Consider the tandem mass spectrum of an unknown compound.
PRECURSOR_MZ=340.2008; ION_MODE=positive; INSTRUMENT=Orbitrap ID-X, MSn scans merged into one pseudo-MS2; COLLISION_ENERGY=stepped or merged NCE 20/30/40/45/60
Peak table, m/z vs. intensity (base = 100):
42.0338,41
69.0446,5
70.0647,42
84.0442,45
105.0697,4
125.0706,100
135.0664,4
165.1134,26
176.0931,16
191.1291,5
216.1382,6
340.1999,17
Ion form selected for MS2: [M+H]+. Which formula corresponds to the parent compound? C20H25N3O2. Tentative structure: Cc1cccc(CCC(=O)N2CCC(Oc3cc(C)nc(C)n3)C2)c1.
